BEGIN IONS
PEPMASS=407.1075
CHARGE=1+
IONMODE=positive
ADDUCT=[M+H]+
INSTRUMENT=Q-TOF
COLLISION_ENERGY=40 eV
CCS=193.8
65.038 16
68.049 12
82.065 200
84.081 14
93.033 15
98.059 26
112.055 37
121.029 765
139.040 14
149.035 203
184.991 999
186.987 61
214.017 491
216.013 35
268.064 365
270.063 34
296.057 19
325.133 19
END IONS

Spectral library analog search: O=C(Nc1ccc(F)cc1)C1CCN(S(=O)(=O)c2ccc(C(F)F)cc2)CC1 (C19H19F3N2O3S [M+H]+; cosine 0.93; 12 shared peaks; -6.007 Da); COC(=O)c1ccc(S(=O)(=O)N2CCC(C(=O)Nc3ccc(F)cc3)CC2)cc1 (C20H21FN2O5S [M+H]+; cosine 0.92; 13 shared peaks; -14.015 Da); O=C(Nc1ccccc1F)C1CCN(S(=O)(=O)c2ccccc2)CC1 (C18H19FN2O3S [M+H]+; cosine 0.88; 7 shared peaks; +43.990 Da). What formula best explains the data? C19H19FN2O5S. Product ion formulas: 214.017 C8H8NO4S+, 184.991 C7H5O4S+, 121.029 C7H5O2+. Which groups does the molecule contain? carboxylic acid; amide; sulfonamide; benzene ring; piperidine; aryl fluoride. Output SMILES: O=C(O)c1ccc(S(=O)(=O)N2CCC(C(=O)Nc3ccc(F)cc3)CC2)cc1. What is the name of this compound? 4-({4-[(4-fluorophenyl)carbamoyl]piperidin-1-yl}sulfonyl)benzoic acid.
